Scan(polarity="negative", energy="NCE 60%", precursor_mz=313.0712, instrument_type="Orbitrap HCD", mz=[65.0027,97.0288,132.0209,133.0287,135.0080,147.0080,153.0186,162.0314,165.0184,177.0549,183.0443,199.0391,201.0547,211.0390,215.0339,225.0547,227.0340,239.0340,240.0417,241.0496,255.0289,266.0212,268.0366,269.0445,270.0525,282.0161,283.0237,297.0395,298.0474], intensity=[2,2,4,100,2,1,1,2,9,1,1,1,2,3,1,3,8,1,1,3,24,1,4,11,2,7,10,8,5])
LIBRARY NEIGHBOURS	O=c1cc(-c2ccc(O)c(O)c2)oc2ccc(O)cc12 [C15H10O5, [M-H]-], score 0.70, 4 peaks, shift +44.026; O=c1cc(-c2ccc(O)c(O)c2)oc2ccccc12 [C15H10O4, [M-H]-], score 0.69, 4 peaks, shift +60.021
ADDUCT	[M-H]-
NEUTRAL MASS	314.0790
CANDIDATE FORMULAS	C17H14O6 (-1.8 ppm), C7H16Cl2N8O2 (+3.7 ppm), C10H20ClN2O5P (-4.3 ppm), C11H20Cl2N2O4 (-4.9 ppm); 34 CHNOPSFCl formulas within 5 ppm
FORMULA	C17H14O6
PRECURSOR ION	C17H13O6-
FRAGMENTS	297.0395 C16H9O6-, 283.0237 C15H7O6-, 282.0161 C15H6O6-, 269.0445 C15H9O5-, 255.0289 C14H7O5-
CLASS	Flavonoids
SMILES	COc1cc(OC)c2c(=O)cc(-c3ccc(O)c(O)c3)oc2c1
NAME	5,7-Dimethoxyluteolin
